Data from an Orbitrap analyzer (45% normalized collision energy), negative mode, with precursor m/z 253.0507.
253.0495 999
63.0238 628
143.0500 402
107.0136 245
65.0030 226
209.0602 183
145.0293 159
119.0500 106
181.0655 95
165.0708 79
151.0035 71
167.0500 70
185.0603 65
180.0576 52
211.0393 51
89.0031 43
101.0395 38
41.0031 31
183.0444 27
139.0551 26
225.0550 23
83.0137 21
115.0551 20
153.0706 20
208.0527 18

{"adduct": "[M-H]-", "formula": "C15H10O4", "class": "Phenylpropanoids and polyketides > Flavonoids > Flavones", "np_class": "Shikimates and Phenylpropanoids > Flavonoids", "name": "chrysin", "smiles": "O=c1cc(-c2ccccc2)oc2cc(O)cc(O)c12", "reported_from": "Scutellaria baicalensis, Scutellaria lateriflora, Vicia faba and 71 more"}
